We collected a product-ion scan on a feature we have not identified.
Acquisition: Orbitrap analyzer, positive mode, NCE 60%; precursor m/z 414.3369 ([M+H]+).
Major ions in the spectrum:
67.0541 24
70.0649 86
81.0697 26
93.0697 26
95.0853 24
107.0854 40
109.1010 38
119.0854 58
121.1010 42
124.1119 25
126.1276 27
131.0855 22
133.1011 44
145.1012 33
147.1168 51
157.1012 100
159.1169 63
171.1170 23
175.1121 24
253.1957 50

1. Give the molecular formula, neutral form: C27H43NO2
2. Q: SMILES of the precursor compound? O1C2CC3C4CC=C5CC(O)CCC5(C)C4CCC3(C)C2C(C)C12CCC(C)CN2
3. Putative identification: solasodine
